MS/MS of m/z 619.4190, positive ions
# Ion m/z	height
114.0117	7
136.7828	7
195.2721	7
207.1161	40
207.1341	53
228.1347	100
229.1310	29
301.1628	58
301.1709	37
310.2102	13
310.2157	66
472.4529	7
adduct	[2M+H]+
formula	C16H27N3O3
fragments	228.1347 C10H18N3O3+
smiles	O=C(COC1CCCCC1)N1CCCC(N2CCNC2=O)C1
instrument	Bruker timsTOF Pro 2
collision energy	40 eV
ccs	256.9
